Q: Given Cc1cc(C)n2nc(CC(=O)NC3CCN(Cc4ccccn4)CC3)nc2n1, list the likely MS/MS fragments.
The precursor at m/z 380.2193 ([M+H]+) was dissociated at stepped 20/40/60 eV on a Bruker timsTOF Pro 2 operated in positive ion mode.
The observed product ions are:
high (30-100%): 175.1239; 189.0781; 380.2198
mid (5-30%): 92.0502; 93.0576; 121.0769; 134.0721; 144.0815; 161.0825; 188.0938; 192.1501
low (0-5%): 68.0500; 82.0655; 83.0730; 94.0653; 107.0609; 132.0817; 146.0973; 152.0825; 218.1289
Ion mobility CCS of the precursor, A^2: 197.0
